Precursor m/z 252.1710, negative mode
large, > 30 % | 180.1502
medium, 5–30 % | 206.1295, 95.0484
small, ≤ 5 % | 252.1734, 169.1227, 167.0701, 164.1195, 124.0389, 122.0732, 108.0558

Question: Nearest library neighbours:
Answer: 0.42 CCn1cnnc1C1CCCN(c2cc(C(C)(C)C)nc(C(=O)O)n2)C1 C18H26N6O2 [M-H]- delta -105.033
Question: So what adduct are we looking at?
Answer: [M-H]-
Question: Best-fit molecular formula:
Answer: C13H23N3O2
Question: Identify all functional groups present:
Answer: amide, methoxy, pyrazole
Question: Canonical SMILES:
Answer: COCC(=O)Nc1cc(CC(C)C(C)(C)C)n[nH]1
Question: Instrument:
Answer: Bruker timsTOF Pro 2
Question: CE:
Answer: 40 eV
Question: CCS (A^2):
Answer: 181.6
